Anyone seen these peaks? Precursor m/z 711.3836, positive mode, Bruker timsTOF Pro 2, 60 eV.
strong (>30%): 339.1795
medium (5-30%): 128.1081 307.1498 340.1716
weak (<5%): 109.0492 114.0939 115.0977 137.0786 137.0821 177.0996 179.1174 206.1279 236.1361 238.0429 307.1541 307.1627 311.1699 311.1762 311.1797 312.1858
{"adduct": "[2M+Na]+", "formula": "C17H24N6O2", "fragments": "179.1174 C10H15N2O+; 177.0996 C8H14N2NaO+; 128.1081 C7H14NO+", "smiles": "COC1CC(CN(C)C(=O)Cn2nnc(-c3ccccc3)n2)N(C)C1", "name": "N-{[(2S,4S)-4-methoxy-1-methylpyrrolidin-2-yl]methyl}-N-methyl-2-(5-phenyl-2H-1,2,3,4-tetrazol-2-yl)acetamide"}
